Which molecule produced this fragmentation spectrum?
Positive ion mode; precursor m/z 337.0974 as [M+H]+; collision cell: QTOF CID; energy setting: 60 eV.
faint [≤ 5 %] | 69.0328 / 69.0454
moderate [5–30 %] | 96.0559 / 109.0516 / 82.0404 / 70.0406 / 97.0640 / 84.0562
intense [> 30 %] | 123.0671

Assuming [M+H]+, what neutral mass results? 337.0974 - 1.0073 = 336.0901 Da.
Candidates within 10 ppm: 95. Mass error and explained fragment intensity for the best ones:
C22H12N2O2 +0.7 ppm, 100%
C15H12N8S -1.3 ppm, 100%
C16H18Cl2N4 -2.2 ppm, 100%
C14H16N4O4S +2.7 ppm, 100%
No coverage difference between C14H16N4O4S and C22H12N2O2 was observed; formula = C14H16N4O4S (+2.7 ppm, RDBE 9).
Fragment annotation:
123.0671 C5H7N4+, loss of C9H10O4S
109.0516 C4H5N4+, loss of C10H12O4S
96.0559 C4H6N3+, loss of C10H11NO4S
84.0562 C3H6N3+, loss of C11H11NO4S
82.0404 C3H4N3+, loss of C11H13NO4S
70.0406 C2H4N3+, loss of C12H13NO4S
Fragmentation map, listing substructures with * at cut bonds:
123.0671 *N1CCCn2ncnc21
96.0559 *CCn1ncnc1*
84.0562 *Cn1ncnc1*
82.0404 *Cn1ncnc1*
Candidate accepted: C(=O)(OC)c1cccc(S(=O)(=O)N2CCCn3ncnc32)c1C, C14H16N4O4S.
